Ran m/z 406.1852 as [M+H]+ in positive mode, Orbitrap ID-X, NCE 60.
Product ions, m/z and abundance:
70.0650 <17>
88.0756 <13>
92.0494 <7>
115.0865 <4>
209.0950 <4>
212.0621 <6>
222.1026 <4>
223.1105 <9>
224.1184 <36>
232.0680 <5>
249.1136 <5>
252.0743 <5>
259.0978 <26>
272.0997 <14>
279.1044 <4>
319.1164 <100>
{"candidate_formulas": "C20H22F3N5O (+0.7 ppm), C16H27F4NO6 (+1.2 ppm), C15H33Cl2N3O5 (-4.4 ppm); 56 CHNOPSFCl formulas within 5 ppm", "formula": "C20H22F3N5O", "smiles": "Cc1cc(N2CCN(CCO)CC2)n2nc(C(F)(F)F)c(-c3ccccc3)c2n1"}
